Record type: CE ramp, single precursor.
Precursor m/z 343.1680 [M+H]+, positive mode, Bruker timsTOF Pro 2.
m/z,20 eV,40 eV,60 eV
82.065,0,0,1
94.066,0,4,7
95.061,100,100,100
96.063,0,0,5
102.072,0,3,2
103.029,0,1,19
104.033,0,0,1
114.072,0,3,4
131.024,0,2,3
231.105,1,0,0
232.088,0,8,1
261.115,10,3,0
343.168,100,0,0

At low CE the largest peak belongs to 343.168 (C17H20FN6O+); by high CE, 95.061 (C5H7N2+) is largest.
Q: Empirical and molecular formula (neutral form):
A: C17H19FN6O
Q: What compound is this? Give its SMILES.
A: Cn1ccnc1CN1CC(F)CC1CNC(=O)c1ccc(C#N)cn1
